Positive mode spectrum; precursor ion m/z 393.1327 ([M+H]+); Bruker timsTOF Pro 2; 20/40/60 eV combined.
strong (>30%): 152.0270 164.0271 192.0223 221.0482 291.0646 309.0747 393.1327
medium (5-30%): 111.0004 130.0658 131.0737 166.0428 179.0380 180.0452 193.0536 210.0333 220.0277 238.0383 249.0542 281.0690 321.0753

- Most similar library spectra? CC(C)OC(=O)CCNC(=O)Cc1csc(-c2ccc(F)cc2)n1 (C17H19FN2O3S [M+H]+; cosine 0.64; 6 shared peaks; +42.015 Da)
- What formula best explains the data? C18H21ClN4O4
- What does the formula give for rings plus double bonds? 10
- Assigned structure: Cc1c(C(=O)N(CCC(=O)O)C2CCOCC2)nnn1-c1ccccc1Cl
